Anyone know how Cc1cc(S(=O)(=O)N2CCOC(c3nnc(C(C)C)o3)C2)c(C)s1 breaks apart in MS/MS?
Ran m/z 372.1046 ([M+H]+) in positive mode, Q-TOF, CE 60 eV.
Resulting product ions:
65.0389 9
67.0548 30
70.9954 16
77.0389 46
78.0464 25
85.0109 7
97.0112 8
99.0267 10
111.0268 100
113.0714 6
127.0217 41
166.0984 8
